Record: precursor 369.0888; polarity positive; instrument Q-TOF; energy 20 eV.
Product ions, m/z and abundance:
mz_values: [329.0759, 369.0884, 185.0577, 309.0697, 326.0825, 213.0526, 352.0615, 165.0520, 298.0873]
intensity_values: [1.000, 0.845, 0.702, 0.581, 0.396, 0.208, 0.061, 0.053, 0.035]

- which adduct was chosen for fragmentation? [M+H]+
- Molecular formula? C17H15F3N2O2S
- Can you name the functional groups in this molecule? amide; benzene ring; thiophene; trifluoromethyl
- Resolved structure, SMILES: Cc1sc(C(N)=O)cc1NC(=O)C1(c2cccc(C(F)(F)F)c2)CC1
- What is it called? 5-methyl-4-{1-[3-(trifluoromethyl)phenyl]cyclopropaneamido}thiophene-2-carboxamide
